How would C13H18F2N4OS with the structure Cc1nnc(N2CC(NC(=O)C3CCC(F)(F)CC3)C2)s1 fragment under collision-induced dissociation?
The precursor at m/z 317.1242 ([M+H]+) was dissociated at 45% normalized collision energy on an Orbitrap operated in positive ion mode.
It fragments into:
strong (>30%): 99.060 154.043 171.070
medium (5-30%): 54.034 56.049 79.054 86.006 95.060 110.060 113.017 116.028 128.028 172.054 182.098 297.118 317.124
